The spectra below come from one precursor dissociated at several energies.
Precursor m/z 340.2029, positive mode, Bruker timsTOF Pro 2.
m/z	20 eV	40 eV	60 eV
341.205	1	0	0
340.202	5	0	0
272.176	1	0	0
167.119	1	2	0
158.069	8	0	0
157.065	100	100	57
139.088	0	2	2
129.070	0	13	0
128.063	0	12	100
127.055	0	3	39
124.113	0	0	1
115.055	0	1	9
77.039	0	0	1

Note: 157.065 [C11H9O+] is the top peak at low CE, replaced by 128.063 [C10H8+] once the energy is high.
How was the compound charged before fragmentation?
[M+H]+
Annotate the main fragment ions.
157.065 C11H9O+, 129.070 C10H9+, 128.063 C10H8+, 127.055 C10H7+
What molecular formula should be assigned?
C20H25N3O2
Deduced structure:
O=C(NC(c1ccccc1)c1ccco1)N1CCC(N2CCCC2)C1
